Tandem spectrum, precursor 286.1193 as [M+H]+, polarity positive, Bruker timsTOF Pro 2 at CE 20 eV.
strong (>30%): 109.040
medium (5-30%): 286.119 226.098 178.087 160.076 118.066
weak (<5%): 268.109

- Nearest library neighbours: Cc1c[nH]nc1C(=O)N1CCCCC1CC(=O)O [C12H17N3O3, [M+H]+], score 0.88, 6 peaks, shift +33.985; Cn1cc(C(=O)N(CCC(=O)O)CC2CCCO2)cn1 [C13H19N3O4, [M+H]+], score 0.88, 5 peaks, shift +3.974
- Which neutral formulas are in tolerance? C8H21ClN5O2P (-0.4 ppm), C9H21Cl2N5O (-1.0 ppm), C7H17ClFN7O2 (+1.4 ppm), C15H15N3O3 (+2.4 ppm), C14H20ClNO3 (-4.0 ppm); 28 CHNOPSFCl formulas within 10 ppm
- What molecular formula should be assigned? C15H15N3O3
- Write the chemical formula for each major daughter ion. 226.098 C13H12N3O+, 178.087 C10H12NO2+, 160.076 C10H10NO+, 118.066 C8H8N+, 109.040 C5H5N2O+
- Characteristic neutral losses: C2H4O2 (acetic acid) to 226.098
- Elucidated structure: Cc1c[nH]nc1C(=O)N1CC(CC(=O)O)c2ccccc21
- Which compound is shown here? 2-[1-(4-methyl-1H-pyrazole-3-carbonyl)-2,3-dihydro-1H-indol-3-yl]acetic acid
